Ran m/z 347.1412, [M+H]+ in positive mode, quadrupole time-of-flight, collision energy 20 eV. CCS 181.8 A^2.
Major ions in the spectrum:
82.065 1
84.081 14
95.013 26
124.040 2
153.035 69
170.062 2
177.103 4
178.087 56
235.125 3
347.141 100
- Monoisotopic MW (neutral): 346.1329
- Precursor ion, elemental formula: C18H20FN2O4+
- Give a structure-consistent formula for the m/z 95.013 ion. C5H3O2+
- Which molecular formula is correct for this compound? C18H19FN2O4
- Which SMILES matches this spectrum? COc1cccc(C(=O)NC2CCN(C(=O)c3ccoc3)CC2)c1F
- Substance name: 2-fluoro-N-[1-(furan-3-carbonyl)piperidin-4-yl]-3-methoxybenzamide
